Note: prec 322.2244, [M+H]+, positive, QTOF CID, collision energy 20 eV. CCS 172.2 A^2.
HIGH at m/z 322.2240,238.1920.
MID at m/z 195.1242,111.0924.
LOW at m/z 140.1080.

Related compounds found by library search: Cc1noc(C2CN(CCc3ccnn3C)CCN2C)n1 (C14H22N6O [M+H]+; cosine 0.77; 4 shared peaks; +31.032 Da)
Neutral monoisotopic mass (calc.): 321.2165
Possible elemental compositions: C16H27N5O2 (+2.0 ppm), C16H35NOS2 (+3.5 ppm), C15H32ClN3O2 (-3.7 ppm), C11H28ClN9 (+4.7 ppm), C13H31N5O2S (-8.5 ppm); 10 CHNOPSFCl formulas within 10 ppm
What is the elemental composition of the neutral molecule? C16H27N5O2
Main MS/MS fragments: 238.1920 C13H24N3O+, 195.1242 C9H15N4O+, 111.0924 C6H11N2+
Output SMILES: C1CN(C)C(c2nc(C)no2)CN1CC1CCCCN(C)C1=O
